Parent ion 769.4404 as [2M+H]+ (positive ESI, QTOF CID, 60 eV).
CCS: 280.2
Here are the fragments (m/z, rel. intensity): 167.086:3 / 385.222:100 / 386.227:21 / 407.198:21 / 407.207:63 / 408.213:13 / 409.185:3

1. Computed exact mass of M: 384.2161
2. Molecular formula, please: C21H28N4O3
3. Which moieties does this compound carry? amide, tertiary amine, benzene ring, piperidine
4. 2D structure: CN(C)Cc1cccc(C(=O)N2CCCCC2c2nnc(C3CCCO3)o2)c1
